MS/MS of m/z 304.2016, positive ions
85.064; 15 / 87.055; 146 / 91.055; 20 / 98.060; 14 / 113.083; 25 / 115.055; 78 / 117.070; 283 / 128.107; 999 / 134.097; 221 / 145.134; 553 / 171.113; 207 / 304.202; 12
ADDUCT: [M+H]+
FORMULA: C17H25N3O2
FRAGMENTS: 145.134 C7H17N2O+; 128.107 C7H14NO+; 117.070 C9H9+
RDBE: 7
SMILES: CC(C)(C)C(=O)NCCNC(=O)NC1Cc2ccccc2C1
NAME: N-(2-{[(2,3-dihydro-1H-inden-2-yl)carbamoyl]amino}ethyl)-2,2-dimethylpropanamide
INSTRUMENT: Bruker timsTOF Pro 2
COLLISION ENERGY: stepped 20/40/60 eV
CCS: 182.2
